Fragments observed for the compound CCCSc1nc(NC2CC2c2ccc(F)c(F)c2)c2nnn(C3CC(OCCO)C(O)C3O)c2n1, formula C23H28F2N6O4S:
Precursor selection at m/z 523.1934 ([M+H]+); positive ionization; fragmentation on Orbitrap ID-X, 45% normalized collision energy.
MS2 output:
S [30-100%]: 153.0509; 127.0352
M [5-30%]: 293.0672; 133.0448; 151.0350; 81.0336; 295.0832
